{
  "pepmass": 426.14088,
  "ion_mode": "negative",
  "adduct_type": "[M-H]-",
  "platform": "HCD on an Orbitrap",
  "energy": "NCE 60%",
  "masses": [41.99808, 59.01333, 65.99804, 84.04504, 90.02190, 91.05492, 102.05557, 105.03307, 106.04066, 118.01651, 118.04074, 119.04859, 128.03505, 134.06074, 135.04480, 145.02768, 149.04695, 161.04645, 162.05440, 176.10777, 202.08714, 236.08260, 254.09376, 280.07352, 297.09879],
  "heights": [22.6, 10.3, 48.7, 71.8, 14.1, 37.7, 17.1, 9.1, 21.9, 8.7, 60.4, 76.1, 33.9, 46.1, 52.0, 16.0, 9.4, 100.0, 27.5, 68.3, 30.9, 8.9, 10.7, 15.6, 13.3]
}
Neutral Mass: 427.1492
Precursor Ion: C20H20N5O6-
Formula: C20H21N5O6
Rdbe: 13
Groups: carboxylic acid, amide, guanidine, benzene ring
Smiles: NC1=NC(=O)C2C(CCc3ccc(C(=O)NC(CCC(=O)O)C(=O)O)cc3)=CN=C2N1
Name: Pemetrexed (disodium hemipenta
